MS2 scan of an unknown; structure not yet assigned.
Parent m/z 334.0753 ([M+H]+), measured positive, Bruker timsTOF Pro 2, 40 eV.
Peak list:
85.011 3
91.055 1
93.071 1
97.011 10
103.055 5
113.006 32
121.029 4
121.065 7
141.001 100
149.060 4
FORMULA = C16H15NO5S
RDBE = 10
GROUPS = carboxylic acid, amide, benzene ring, thiophene
SMILES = CC1Oc2ccccc2OC1C(=O)NCc1ccc(C(=O)O)s1
